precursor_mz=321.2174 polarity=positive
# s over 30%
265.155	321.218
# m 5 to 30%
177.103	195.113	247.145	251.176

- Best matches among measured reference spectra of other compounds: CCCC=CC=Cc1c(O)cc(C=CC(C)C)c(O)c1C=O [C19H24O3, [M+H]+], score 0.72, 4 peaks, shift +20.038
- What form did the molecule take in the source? [M+H]+
- Candidate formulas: C18H28N2O3 (+0.4 ppm), C13H29ClN6O (+3.1 ppm), C16H33O4P (-4.8 ppm), C16H25FN6 (-7.3 ppm), C18H28F4 (-8.1 ppm); 14 CHNOPSFCl formulas within 10 ppm
- Which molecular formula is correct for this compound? C18H28N2O3
- Fragment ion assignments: 265.155 C14H21N2O3+; 251.176 C14H23N2O2+; 247.145 C14H19N2O2+; 195.113 C10H15N2O2+; 177.103 C10H13N2O+
- functional_groups: secondary amine; pyridine
- Suggested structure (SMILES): c1cc(CNC2CC(C)(C)OC2(C)C)cc(OC2CCOC2)n1
- Annotated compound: 2,2,5,5-tetramethyl-N-{[2-(oxolan-3-yloxy)pyridin-4-yl]methyl}oxolan-3-amine
- Instrument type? Bruker timsTOF Pro 2
- CE: 20 eV
- CCS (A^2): 186.9
